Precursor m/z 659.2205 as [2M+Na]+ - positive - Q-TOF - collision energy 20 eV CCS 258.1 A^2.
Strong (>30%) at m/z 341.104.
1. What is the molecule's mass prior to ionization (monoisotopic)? 318.1150
2. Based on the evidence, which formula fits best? C15H18N4O2S
3. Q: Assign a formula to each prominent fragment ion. 341.104 C15H18N4NaO2S+
